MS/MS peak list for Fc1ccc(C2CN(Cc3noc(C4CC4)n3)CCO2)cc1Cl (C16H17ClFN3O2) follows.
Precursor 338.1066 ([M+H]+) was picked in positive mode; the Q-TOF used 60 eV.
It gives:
INTENSE, >30% | 148.0563, 143.0064
MODERATE, 5-30% | 182.0174, 162.0722, 146.0528, 121.0450, 101.0388
Ion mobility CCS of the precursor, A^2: 183.4
